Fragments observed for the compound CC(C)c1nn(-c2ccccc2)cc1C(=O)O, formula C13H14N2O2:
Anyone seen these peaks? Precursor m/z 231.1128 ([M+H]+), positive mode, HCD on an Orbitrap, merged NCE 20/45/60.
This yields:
above 30% of base peak: [231.1126 [C13H15N2O2+]]
5-30%: [145.0759 [C9H9N2+], 171.0553 [C10H7N2O+], 118.0649, 189.0658 [C10H9N2O2+], 91.0540, 95.0489]
below 5%: [104.0492, 41.0385 [C3H5+], 116.0493, 43.0541 [C3H7+], 171.0917 [C11H11N2+], 144.0443, 213.1024 [C13H13N2O+], 77.0384 [C6H5+], 197.0710 [C12H9N2O+]]
